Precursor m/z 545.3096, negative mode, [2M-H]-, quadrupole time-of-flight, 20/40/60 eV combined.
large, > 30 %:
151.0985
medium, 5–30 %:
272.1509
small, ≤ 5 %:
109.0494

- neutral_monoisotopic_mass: 273.1590
- Formula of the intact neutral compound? C14H19N5O
- Identify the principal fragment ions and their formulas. 272.1509 C14H18N5O-, 151.0985 C7H11N4-
- Deduced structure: c1nc(C2CCCCN2Cc2cnoc2C2CC2)n[nH]1
- Best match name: 1-[(5-cyclopropyl-1,2-oxazol-4-yl)methyl]-2-(1H-1,2,4-triazol-3-yl)piperidine
